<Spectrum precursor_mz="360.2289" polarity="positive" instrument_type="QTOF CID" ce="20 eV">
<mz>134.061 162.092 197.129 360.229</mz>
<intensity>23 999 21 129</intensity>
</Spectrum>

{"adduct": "[M+H]+", "formula": "C20H29N3O3", "fragments": "162.092 C10H12NO+", "smiles": "C1CC(c2c(C(=O)N3CCC(C4CCC(C(N)=O)O4)CC3)ccn2C)C1", "name": "(2R,5S)-5-[1-(2-cyclobutyl-1-methyl-1H-pyrrole-3-carbonyl)piperidin-4-yl]oxolane-2-carboxamide"}
